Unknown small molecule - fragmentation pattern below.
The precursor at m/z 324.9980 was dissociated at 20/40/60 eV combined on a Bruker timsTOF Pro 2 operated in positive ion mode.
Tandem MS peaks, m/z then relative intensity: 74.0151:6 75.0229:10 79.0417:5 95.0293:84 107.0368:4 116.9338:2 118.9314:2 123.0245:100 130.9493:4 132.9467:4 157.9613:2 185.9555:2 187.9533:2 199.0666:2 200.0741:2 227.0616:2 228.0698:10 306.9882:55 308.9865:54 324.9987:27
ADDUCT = [M+H]+
NEUTRAL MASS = 323.9910
FRAGMENTS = 306.9882 C13H9BrFN2O+; 123.0245 C7H4FO+; 95.0293 C6H4F+
FORMULA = C13H10BrFN2O2
RDBE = 9
GROUPS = amide, benzene ring, pyridine, aryl fluoride, aryl bromide
SMILES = Cn1cc(Br)c(=O)c(NC(=O)c2cccc(F)c2)c1
